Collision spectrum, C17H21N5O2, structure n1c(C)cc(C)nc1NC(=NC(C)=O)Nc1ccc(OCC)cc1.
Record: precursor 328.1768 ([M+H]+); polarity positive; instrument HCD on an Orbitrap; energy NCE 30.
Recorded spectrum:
mz,intensity
124.0867,627
149.0820,466
163.0865,65
166.0974,25
269.1396,999
286.1664,151
328.1766,164
